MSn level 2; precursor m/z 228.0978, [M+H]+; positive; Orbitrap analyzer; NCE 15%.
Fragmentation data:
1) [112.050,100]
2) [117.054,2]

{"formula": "C9H13N3O4", "fragments": "112.050 C4H6N3O+", "class": "Nucleosides, nucleotides, and analogues > Pyrimidine nucleosides > Pyrimidine 2-deoxyribonucleosides", "smiles": "Nc1ccn(C2CC(O)C(CO)O2)c(=O)n1"}
